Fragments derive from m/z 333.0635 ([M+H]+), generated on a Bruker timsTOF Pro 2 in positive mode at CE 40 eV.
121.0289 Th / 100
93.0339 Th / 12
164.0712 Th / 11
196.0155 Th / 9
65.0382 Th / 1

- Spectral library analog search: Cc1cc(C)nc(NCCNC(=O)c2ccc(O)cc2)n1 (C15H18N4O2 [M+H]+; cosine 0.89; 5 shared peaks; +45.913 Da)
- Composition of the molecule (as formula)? C12H11F3N4O2S
- Composition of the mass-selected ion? C12H12F3N4O2S+
- Propose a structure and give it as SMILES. O=C(NCCNc1nnc(C(F)(F)F)s1)c1ccc(O)cc1
- State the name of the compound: 4-hydroxy-N-(2-{[5-(trifluoromethyl)-1,3,4-thiadiazol-2-yl]amino}ethyl)benzamide
